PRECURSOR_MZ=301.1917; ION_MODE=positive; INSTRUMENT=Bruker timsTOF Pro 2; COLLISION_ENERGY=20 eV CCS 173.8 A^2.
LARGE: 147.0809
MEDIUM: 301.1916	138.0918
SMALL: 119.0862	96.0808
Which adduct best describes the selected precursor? [M+H]+. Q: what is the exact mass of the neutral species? 300.1838. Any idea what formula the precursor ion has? C18H25N2O2+. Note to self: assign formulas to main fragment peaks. 147.0809 C10H11O+; 138.0918 C8H12NO+. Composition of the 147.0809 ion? C10H11O+. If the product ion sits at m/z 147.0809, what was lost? C8H14N2O. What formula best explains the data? C18H24N2O2. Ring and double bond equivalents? 8. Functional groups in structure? amide, benzene ring. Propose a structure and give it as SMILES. Cc1cc(C)c(C(=O)NC(C)Cc2c(C)noc2C)c(C)c1.
